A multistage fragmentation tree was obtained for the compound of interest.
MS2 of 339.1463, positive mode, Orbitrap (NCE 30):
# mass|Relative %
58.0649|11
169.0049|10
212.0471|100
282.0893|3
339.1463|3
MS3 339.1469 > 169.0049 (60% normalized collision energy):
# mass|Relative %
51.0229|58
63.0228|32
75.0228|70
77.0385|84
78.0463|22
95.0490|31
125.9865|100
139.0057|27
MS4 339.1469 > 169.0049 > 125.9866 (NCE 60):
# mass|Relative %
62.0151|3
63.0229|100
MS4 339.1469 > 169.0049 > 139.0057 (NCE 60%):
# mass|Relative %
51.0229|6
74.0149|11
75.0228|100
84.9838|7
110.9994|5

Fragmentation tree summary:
C17H24ClN2O3+ -(C9H18N2O)-> C8H6ClO2+ -(C2H3O)-> C6H3ClO+
{"adduct": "[M+H]+", "formula": "C17H23ClN2O3", "smiles": "CCN1CCC2(CC1)OCCN2C(=O)c1ccc(OC)c(Cl)c1"}
